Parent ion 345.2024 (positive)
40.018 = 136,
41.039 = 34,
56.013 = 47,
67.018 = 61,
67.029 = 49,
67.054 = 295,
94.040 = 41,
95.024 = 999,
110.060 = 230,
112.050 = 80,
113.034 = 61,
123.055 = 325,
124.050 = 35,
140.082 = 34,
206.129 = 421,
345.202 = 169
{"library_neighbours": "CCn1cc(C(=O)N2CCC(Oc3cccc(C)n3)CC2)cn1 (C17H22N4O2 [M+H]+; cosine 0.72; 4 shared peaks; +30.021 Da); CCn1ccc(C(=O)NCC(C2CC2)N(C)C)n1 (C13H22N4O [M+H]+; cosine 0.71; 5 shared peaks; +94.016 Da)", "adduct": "[M+H]+", "neutral_mass": "344.1961", "candidate_formulas": "C22H26F2O (-0.1 ppm), C17H24N6O2 (-2.8 ppm), C10H29N6O5P (+4.1 ppm); 19 CHNOPSFCl formulas within 5 ppm", "formula": "C17H24N6O2", "precursor_ion": "C17H25N6O2+", "name": "3-ETHOXY-N-[1-(1-ETHYL-1H-PYRAZOLE-5-CARBONYL)PIPERIDIN-4-YL]PYRAZIN-2-AMINE", "smiles": "CCOc1nccnc1NC1CCN(C(=O)c2ccnn2CC)CC1", "instrument": "Orbitrap ID-X, MSn scans merged into one pseudo-MS2", "collision_energy": "NCE 20/30/40/60 merged"}
